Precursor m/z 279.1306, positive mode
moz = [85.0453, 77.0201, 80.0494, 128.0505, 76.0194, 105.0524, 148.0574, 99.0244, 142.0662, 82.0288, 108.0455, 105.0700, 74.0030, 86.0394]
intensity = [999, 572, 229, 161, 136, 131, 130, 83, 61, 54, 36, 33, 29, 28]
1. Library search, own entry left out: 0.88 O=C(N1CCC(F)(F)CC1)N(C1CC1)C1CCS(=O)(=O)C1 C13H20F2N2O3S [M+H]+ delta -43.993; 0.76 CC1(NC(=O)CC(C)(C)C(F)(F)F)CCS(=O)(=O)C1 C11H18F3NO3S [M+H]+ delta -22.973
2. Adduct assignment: [M+H-NH3]+
3. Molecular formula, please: C15H19F2N3O
4. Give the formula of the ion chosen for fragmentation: C15H17F2N2O+
5. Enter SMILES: NC1c2ccccc2CC1NC(=O)N1CCC(F)(F)CC1
6. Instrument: Bruker timsTOF Pro 2
7. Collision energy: 60 eV
8. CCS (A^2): 171.7
